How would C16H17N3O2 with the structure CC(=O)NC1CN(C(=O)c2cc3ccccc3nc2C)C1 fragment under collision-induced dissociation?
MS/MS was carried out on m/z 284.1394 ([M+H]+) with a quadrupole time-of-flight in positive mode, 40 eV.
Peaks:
m/z|I(rel)|assignment
115.0552|196|
140.0502|26|C10H6N+
142.0657|1000|C10H8N+
170.0608|517|C11H8NO+
199.0870|48|C12H11N2O+
